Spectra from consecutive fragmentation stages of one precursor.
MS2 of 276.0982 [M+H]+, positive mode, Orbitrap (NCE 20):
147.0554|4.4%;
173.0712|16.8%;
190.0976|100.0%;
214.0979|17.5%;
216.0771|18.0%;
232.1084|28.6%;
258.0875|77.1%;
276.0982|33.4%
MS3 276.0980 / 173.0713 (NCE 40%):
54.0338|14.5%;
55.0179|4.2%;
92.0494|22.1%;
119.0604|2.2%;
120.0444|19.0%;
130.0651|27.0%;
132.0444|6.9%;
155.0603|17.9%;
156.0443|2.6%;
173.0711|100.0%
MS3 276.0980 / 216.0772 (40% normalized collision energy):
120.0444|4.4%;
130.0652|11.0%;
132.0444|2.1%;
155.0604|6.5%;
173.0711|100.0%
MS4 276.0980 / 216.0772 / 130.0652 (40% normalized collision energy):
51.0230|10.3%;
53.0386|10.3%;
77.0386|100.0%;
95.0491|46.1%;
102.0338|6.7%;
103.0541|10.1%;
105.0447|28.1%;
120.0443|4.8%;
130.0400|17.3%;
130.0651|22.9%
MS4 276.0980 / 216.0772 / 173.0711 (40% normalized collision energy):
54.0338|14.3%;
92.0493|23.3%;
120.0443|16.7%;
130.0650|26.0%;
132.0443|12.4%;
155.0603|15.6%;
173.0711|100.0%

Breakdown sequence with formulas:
C13H14N3O4+, minus C3H5NO3 gives C10H9N2O+
C13H14N3O4+, minus C2H4O2 gives C11H10N3O2+, minus CHNO gives C10H9N2O+
formula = C13H13N3O4
class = Organoheterocyclic compounds > Diazanaphthalenes > Benzodiazines
smiles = CC(NC(=O)CC(=O)O)c1nc(=O)c2ccccc2[nH]1
